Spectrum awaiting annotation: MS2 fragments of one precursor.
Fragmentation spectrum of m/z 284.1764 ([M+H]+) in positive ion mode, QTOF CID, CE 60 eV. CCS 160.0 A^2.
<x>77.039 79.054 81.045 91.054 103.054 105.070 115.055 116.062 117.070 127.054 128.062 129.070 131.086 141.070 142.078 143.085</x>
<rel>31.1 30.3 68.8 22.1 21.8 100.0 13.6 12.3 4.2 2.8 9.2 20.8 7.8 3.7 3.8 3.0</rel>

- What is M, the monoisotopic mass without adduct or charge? 283.1685
- Neutral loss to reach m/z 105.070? C9H13N3O
- Molecular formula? C17H21N3O
- Write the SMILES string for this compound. c1ccn(CC(=O)N2CCCC2Cc2ccc(C)cc2)n1
